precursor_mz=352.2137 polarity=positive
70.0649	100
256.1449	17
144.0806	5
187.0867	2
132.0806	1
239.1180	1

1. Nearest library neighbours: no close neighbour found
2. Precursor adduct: [M+H]+
3. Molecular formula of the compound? C20H25N5O
4. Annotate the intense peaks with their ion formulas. 256.1449 C15H18N3O+, 144.0806 C10H10N+, 70.0649 C4H8N+
5. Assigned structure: Cc1n[nH]c(C)c1C1CCCN1C(=O)NCCc1c[nH]c2ccccc12
6. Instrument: Orbitrap ID-X, MSn scans merged into one pseudo-MS2
7. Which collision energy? stepped or merged NCE 15/20/40/60
